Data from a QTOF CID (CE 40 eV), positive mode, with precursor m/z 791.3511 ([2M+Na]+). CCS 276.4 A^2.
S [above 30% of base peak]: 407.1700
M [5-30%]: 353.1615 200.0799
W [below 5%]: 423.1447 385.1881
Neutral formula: C20H24N4O4. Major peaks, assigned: 353.1615 C19H21N4O3+; 200.0799 C9H11N3NaO+. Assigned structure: CCCc1c(C(=O)Nc2cccc(N3CCNC3=O)c2)[nH]c(C)c1C(=O)OC.
